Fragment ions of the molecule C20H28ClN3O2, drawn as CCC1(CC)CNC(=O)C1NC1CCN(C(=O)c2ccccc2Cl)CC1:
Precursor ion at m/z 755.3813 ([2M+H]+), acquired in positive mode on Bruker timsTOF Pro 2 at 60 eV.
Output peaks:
100.114; 44 = C6H14N+ | 111.000; 20 = C6H4Cl+ | 138.994; 100 = C7H4ClO+ | 169.135; 59 = C9H17N2O+ | 210.070; 20 | 222.070; 72 = C12H13ClNO+
CCS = 263.6
